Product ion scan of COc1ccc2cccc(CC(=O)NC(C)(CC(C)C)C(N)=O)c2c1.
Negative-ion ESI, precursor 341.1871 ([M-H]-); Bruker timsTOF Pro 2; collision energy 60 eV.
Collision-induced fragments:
>30%: 156.0582 [C11H8O-]
5-30%: 182.0364 [C12H6O2-]; 143.1191 [C7H15N2O-]
<5%: 112.0262 [C4H4N2O2-]
